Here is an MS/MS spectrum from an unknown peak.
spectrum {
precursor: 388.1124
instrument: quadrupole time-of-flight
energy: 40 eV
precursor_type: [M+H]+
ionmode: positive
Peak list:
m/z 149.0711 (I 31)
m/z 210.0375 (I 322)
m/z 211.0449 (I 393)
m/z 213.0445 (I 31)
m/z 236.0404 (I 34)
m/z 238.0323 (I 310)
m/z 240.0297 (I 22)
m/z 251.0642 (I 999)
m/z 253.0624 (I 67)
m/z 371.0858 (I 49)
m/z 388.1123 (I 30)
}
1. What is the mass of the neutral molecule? 387.1041
2. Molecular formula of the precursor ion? C22H18N3O2S+
3. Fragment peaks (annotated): 371.0858 C22H15N2O2S+; 251.0642 C15H11N2S+; 238.0323 C14H8NOS+; 211.0449 C13H9NS+; 210.0375 C13H8NS+
4. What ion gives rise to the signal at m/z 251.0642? C15H11N2S+
5. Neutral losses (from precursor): H3N (ammonia) to 371.0858
6. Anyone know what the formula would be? C22H17N3O2S
7. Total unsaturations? 16
8. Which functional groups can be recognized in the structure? amide, benzene ring, pyridine, thiophene
9. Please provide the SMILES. CN(C(=O)c1cc(-c2cccs2)nc2ccccc12)c1ccc(C(N)=O)cc1
10. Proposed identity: N-(4-carbamoylphenyl)-N-methyl-2-(thiophen-2-yl)quinoline-4-carboxamide
